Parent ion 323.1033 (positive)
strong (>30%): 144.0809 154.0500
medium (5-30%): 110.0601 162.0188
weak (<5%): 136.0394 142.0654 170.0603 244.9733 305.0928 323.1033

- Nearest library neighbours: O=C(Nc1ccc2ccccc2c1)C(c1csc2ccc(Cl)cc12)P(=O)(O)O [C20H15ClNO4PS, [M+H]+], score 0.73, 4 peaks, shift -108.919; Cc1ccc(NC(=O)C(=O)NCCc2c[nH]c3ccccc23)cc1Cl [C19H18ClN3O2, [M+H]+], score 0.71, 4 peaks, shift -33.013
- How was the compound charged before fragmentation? [M+H]+
- Which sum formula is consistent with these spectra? C18H14N2O4
- What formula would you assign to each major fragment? 162.0188 C8H4NO3+, 154.0500 C7H8NO3+, 144.0809 C10H10N+, 136.0394 C7H6NO2+, 110.0601 C6H8NO+
- Library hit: FzM1.8
- Best-matching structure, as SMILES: c1ccc2ccc(NC(=O)Nc3cc(O)cc(C(=O)O)c3)cc2c1
- Instrument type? Orbitrap ID-X
- Which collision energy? 30% (normalized)
